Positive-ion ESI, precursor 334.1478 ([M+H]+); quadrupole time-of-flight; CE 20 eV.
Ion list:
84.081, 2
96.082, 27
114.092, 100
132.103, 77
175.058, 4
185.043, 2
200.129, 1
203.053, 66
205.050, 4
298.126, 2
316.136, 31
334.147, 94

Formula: C18H23NO3S
Name: 4-(1-benzothiophen-3-yl)-1-[3-hydroxy-3-(hydroxymethyl)piperidin-1-yl]butan-1-one
Smiles: O=C(CCCc1csc2ccccc12)N1CCCC(O)(CO)C1
